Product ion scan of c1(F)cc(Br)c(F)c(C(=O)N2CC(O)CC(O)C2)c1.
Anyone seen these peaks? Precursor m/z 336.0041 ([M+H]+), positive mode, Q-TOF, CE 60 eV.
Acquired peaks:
112.013 53 C6H2F2+
130.022 4
190.930 98 C6H2BrF2+
218.929 100
Collision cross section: 159.9
